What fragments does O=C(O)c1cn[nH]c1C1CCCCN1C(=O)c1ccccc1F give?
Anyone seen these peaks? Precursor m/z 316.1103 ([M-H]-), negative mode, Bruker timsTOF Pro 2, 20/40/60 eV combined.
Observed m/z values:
Peak m/z: 75.024, 95.030, 116.051, 133.077, 176.083, 183.057, 198.067, 234.103, 252.114, 296.104, 316.110
RA: 57, 111, 60, 23, 58, 999, 222, 100, 540, 85, 306
label: C6H3-, C6H4F-, C8H6N-, C8H9N2-, C9H10N3O-, -, C11H8N3O-, C15H12N3-, C15H14N3O-, C16H14N3O3-, C16H15FN3O3-
Collision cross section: 167.9
